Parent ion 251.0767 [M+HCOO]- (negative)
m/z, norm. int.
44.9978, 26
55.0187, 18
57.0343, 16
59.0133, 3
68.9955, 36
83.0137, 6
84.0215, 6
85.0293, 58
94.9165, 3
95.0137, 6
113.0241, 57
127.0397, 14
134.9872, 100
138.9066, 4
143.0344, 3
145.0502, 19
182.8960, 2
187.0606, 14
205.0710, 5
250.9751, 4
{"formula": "C8H14O6", "fragments": "145.0502 C6H9O4-, 113.0241 C5H5O3-, 85.0293 C4H5O2-, 55.0187 C3H3O-, 44.9978 CHO2-", "diagnostic_ions": "113.0241 = hexuronic-acid or hexose ring fragment", "class": "Organoheterocyclic compounds > Pyranodioxins", "groups": "alcohol", "name": "4,6-O-Ethylidene-alpha-D-glucose", "smiles": "CC1OCC2OC(O)C(O)C(O)C2O1", "instrument": "Orbitrap ID-X, MSn scans merged into one pseudo-MS2", "collision_energy": "merged NCE 15/20/40/60"}
